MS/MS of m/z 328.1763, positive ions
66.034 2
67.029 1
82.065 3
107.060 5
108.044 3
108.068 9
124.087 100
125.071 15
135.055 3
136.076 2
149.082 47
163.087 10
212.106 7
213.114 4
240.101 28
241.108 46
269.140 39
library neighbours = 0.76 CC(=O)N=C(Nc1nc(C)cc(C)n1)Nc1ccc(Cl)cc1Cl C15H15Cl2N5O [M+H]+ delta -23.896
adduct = [M+H]+
formula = C17H21N5O2
precursor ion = C17H22N5O2+
smiles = CCOc1ccc(NC(=NC(C)=O)Nc2nc(C)cc(C)n2)cc1
instrument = Orbitrap ID-X
collision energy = 60% (normalized)
